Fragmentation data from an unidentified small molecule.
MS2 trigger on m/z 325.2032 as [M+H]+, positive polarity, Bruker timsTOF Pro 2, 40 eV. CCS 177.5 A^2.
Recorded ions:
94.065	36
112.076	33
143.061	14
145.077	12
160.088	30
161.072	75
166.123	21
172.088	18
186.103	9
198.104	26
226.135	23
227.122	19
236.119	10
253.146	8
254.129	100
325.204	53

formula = C19H24N4O
smiles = C1(CNC(=O)C2CCCN(c3ncnc4cccc(C)c34)C2)CC1
name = N-(cyclopropylmethyl)-1-(5-methylquinazolin-4-yl)piperidine-3-carboxamide
